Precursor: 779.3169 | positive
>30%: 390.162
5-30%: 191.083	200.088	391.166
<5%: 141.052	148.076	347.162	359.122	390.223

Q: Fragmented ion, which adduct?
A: [2M+H]+
Q: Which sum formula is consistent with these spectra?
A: C20H21F2N3O3
Q: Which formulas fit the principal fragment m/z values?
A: 390.162 C20H22F2N3O3+; 200.088 C10H12F2NO+; 148.076 C9H10NO+
Q: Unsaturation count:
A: 11
Q: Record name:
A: 2-(3,4-difluorophenyl)-N-{[4-(methylcarbamoyl)phenyl]methyl}morpholine-4-carboxamide
Q: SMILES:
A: CNC(=O)c1ccc(CNC(=O)N2CCOC(c3ccc(F)c(F)c3)C2)cc1
Q: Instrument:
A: Bruker timsTOF Pro 2
Q: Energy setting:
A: 40 eV
Q: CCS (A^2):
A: 260.2
